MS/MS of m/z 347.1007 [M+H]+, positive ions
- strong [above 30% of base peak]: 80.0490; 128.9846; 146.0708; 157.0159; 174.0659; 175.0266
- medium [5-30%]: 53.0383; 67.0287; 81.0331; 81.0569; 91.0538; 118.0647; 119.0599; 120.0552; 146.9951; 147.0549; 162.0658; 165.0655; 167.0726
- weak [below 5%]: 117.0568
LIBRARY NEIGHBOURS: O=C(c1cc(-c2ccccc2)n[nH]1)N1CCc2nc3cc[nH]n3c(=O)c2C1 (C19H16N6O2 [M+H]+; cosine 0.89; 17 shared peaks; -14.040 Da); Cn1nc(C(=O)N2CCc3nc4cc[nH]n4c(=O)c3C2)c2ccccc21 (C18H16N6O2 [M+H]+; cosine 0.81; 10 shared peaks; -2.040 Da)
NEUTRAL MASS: 346.0945
CANDIDATE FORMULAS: C11H22O10S (+0.2 ppm), C15H15ClN6O2 (-3.1 ppm), C12H18N4O6S (-3.7 ppm); 52 CHNOPSFCl formulas within 5 ppm
FORMULA: C15H15ClN6O2
PRECURSOR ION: C15H16ClN6O2+
GROUPS: amide; pyrazole; pyrimidine; aryl chloride
SMILES: CCn1cc(Cl)c(C(=O)N2CCc3nc4cc[nH]n4c(=O)c3C2)n1
INSTRUMENT: Orbitrap ID-X
COLLISION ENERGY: NCE 60
